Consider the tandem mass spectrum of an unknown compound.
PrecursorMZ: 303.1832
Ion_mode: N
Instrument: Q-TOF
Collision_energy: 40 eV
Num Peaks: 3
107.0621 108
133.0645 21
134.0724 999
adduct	[M-H]-
formula	C16H24N4O2
name	3-(2-cyclopropylpyrimidin-5-yl)-1-[(1-hydroxycycloheptyl)methyl]urea
smiles	O=C(NCC1(O)CCCCCC1)Nc1cnc(C2CC2)nc1
